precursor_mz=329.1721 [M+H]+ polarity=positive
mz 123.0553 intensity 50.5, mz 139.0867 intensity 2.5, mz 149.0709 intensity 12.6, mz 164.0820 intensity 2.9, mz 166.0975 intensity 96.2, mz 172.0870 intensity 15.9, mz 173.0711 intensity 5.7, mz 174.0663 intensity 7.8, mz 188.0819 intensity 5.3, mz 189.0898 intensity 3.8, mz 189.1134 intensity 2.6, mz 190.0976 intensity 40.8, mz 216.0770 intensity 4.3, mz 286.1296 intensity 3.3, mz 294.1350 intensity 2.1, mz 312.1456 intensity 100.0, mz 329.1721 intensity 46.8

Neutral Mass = 328.1648
Formula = C16H20N6O2
Fragments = 312.1456 C16H18N5O2+, 190.0976 C10H12N3O+, 174.0663 C9H8N3O+, 173.0711 C10H9N2O+, 172.0870 C10H10N3+, 166.0975 C8H12N3O+, 149.0709 C8H9N2O+, 123.0553 C6H7N2O+
Groups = amide, pyridine, piperazine, pyrazole
Smiles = Cc1cc(C(=O)N2CCN(c3ncccc3C(N)=O)CC2)n(C)n1
Instrument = Orbitrap ID-X
Collision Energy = 20% (normalized)
